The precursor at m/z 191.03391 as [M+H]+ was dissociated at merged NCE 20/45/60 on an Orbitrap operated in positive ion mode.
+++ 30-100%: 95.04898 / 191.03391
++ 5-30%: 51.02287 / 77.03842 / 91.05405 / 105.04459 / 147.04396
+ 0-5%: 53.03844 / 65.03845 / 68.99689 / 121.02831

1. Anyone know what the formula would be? C10H6O4
2. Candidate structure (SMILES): O=C(O)c1cc(=O)c2ccccc2o1
3. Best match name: chromocarb
